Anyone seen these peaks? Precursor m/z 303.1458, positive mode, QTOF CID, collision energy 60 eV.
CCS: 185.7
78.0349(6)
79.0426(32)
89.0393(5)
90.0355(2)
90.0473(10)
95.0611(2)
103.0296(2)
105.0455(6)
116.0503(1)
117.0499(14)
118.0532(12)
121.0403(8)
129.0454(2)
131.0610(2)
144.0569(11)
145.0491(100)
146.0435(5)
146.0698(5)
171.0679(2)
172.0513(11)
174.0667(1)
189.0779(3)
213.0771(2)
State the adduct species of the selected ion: [M+H]+
Candidate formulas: C9H24Cl2N6O (-1.1 ppm), C14H26Cl2F2 (+1.9 ppm), C15H18N4O3 (+2.1 ppm), C8H23FN6OS2 (+8.8 ppm), C9H23ClN4O5 (+9.4 ppm); 33 CHNOPSFCl formulas within 10 ppm
What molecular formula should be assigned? C15H18N4O3
MS2 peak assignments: 172.0513 C9H6N3O+; 144.0569 C8H6N3+; 79.0426 C5H5N+; 78.0349 C5H4N+
Compound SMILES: c1c(C(=O)NC(C(=O)O)C(C)CC)cnn1-c1cccnc1
Give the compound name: (2S,3S)-3-methyl-2-{[1-(pyridin-3-yl)-1H-pyrazol-4-yl]formamido}pentanoic acid
